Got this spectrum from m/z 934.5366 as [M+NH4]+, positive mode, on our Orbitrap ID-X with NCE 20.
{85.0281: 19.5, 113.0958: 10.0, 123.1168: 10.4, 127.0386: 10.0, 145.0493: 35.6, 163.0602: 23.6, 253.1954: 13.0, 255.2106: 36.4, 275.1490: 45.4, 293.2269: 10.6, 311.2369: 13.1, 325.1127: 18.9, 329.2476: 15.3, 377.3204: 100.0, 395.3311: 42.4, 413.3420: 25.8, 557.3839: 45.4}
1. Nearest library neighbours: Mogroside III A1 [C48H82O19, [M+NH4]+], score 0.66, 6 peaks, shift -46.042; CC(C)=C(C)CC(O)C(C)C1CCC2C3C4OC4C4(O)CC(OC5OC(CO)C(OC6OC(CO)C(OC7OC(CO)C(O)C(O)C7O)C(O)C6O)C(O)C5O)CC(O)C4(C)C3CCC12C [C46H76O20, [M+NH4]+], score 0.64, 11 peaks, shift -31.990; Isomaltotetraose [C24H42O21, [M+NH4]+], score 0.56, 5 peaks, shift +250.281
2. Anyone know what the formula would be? C46H76O18
3. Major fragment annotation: 557.3839 C34H53O6+, 325.1127 C12H21O10+, 275.1490 C13H23O6+, 163.0602 C6H11O5+, 145.0493 C6H9O4+, 127.0386 C6H7O3+, 85.0281 C4H5O2+
4. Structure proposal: CC(C)=C(C)CC(OC1OC(CO)C(O)C(O)C1O)C(C)C1CCC2C3CC=C4CC(OC5OC(COC6OC(CO)C(O)C(O)C6O)C(O)C(O)C5O)CC(O)C4(C)C3CCC12C
5. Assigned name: challenge-130
